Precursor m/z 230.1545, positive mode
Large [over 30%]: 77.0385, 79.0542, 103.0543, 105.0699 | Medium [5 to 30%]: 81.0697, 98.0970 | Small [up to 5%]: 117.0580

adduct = [M+H-NH3]+
candidate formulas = C15H22N2O (+2.3 ppm), C12H23FN2O2 (-2.4 ppm), C13H27O2P (-4.4 ppm), C14H27ClO (-5.2 ppm); 5 CHNOPSFCl formulas within 10 ppm
formula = C15H22N2O
diagnostic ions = 77.0385 = phenyl
smiles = CC(C(=O)NC1CCCCC1N)c1ccccc1
instrument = Bruker timsTOF Pro 2
collision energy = 60 eV
ccs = 151.6
